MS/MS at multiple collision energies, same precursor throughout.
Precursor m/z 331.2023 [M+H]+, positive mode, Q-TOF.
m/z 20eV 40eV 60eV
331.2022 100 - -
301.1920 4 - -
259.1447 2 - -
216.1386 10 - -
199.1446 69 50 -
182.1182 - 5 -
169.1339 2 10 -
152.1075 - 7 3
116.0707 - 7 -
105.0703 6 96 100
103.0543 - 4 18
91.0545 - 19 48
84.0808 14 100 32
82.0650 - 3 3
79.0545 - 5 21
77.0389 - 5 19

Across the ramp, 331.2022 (C19H27N2O3+) is the base peak at the low end and 105.0703 (C8H9+) at the high end.
formula	C19H26N2O3
smiles	CC1(C(=O)NC2CCN(C(=O)CCc3ccccc3)CC2)COC1
name	3-methyl-N-[1-(3-phenylpropanoyl)piperidin-4-yl]oxetane-3-carboxamide
